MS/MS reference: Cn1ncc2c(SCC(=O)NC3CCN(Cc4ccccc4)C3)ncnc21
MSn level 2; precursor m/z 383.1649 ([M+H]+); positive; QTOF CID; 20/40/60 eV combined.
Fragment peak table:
strong (>30%): 383.1655 207.0341 179.0394 91.0549
medium (5-30%): 203.1184 177.1391 133.0517
weak (<5%): 209.0306
